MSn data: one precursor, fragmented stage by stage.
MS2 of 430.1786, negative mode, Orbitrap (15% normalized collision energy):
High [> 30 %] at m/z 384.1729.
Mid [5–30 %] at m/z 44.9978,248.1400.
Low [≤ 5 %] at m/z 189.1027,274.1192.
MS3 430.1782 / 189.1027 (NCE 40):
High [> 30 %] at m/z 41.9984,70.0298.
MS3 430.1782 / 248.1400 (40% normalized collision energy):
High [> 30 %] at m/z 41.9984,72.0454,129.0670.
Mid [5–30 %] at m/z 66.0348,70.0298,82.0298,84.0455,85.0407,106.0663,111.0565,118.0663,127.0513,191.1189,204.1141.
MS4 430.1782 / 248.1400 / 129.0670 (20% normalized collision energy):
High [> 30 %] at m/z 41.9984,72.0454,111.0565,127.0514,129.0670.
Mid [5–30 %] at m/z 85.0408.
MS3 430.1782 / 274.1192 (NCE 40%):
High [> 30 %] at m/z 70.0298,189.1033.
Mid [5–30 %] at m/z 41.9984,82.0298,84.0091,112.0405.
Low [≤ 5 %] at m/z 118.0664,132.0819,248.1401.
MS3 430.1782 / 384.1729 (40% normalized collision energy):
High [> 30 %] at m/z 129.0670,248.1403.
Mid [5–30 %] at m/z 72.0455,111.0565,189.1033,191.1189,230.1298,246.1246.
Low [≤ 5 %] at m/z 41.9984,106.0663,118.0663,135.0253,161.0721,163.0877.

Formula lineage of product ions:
C22H25FN3O5-, minus C11H12FNO4 gives C11H13N2O-
C22H25FN3O5-, minus C9H7FO3 gives C13H18N3O2-, minus C8H9N gives C5H9N2O2-
C22H25FN3O5-, minus C8H9FO2 gives C14H16N3O3-
C22H25FN3O5-, minus CH2O2 gives C21H23FN3O3-
What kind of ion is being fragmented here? [M+HCOO]-. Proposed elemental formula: C21H24FN3O3. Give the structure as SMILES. CCc1cnccc1CNC(=O)C1CC(O)CN1C(=O)Cc1ccccc1F.
